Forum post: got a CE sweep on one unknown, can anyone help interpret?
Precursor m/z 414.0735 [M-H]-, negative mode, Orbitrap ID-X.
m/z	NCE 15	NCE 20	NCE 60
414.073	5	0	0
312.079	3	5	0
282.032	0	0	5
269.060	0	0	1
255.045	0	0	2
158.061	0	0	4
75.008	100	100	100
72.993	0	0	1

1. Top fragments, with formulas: 75.008 C2H3O3-
2. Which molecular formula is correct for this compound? C21H18ClNO6
3. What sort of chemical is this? Benzoylindoles
4. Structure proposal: O=C(O)COC(=O)Cc1c(C)n(C(=O)c2ccc(Cl)cc2)c2ccc(OC)cc12
5. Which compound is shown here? acemetacin
